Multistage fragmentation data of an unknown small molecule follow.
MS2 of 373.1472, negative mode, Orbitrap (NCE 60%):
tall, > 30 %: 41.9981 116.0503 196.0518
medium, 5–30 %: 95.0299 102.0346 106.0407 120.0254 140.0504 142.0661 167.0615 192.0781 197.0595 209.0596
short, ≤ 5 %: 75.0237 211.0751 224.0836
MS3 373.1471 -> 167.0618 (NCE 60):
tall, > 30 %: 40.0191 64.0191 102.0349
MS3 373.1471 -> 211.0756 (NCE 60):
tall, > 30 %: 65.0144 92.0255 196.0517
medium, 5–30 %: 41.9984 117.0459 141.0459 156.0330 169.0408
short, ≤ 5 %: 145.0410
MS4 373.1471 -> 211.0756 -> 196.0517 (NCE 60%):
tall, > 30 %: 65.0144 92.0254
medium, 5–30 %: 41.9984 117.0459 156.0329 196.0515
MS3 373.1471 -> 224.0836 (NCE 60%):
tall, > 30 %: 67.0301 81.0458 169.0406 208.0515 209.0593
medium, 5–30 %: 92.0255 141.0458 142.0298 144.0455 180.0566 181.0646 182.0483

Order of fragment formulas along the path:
C22H18FN4O- -(C11H11FN2O)-> C11H7N2-
C22H18FN4O- -(C10H9FN)-> C12H9N3O- -(CH3)-> C11H6N3O-
C22H18FN4O- -(C9H8FN)-> C13H10N3O-
1. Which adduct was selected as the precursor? [M-H]-
2. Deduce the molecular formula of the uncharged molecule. C22H19FN4O
3. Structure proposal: Cn1ccnc1C(NC(=O)C1CC1c1ccc(C#N)cc1)c1ccccc1F
